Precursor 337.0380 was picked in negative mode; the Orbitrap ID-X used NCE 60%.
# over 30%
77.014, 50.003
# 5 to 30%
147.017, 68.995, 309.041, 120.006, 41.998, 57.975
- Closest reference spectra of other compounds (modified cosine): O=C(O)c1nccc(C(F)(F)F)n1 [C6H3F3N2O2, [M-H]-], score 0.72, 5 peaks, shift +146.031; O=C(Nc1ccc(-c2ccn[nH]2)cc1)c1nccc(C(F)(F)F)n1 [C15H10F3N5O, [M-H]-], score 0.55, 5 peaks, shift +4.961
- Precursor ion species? [M-H]-
- Candidate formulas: C10H15ClN4O5S (+0.3 ppm), C9H21ClFN2O2PS2 (-0.6 ppm), C14H9F3N4OS (+1.1 ppm); 60 CHNOPSFCl formulas within 5 ppm
- Give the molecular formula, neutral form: C14H9F3N4OS
- Major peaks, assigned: 309.041 C13H8F3N4S-; 77.014 C4HN2-; 68.995 CF3-
- Hydrogen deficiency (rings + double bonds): 11
- Structure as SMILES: Cc1cccc2sc(NC(=O)c3nccc(C(F)(F)F)n3)nc12
